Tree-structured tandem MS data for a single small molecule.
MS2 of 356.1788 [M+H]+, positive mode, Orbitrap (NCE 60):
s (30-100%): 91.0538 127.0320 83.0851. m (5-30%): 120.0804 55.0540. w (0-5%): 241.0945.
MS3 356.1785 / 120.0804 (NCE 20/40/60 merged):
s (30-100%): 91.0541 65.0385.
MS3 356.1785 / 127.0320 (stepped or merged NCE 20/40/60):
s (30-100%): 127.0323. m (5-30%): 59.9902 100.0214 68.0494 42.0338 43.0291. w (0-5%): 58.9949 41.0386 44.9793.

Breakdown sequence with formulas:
C20H26N3OS+, minus C12H16N2OS gives C8H10N+
C20H26N3OS+, minus C15H19NO gives C5H7N2S+
Give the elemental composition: C20H25N3OS. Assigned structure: C1CCCC(C(=O)Nc2nc3c(s2)CN(Cc2ccccc2)CC3)C1. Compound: N-{5-BENZYL-4H,5H,6H,7H-[1,3]THIAZOLO[5,4-C]PYRIDIN-2-YL}CYCLOHEXANECARBOXAMIDE.
